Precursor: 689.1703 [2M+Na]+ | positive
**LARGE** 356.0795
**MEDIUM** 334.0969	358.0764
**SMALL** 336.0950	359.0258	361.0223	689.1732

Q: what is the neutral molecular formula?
C14H15N5O3S
Which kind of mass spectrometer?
Bruker timsTOF Pro 2
Which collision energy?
20 eV
Collision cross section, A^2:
244.0
